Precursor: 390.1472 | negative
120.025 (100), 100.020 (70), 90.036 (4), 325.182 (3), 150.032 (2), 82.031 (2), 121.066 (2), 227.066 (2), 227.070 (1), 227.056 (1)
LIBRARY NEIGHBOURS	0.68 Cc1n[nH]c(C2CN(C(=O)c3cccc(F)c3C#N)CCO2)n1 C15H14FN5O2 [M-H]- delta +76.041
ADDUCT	[M+HCOO]-
CANDIDATE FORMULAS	C18H20FN3O3 (+0.4 ppm), C13H29ClFN3S2 (+4.2 ppm), C9H25FN7O2PS (-6.4 ppm); 57 CHNOPSFCl formulas within 10 ppm
FORMULA	C18H20FN3O3
SMILES	N#Cc1cc(C(=O)N2CCC(C3OCCC3C(N)=O)CC2)ccc1F
INSTRUMENT	Bruker timsTOF Pro 2
COLLISION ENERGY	60 eV
CCS	189.2
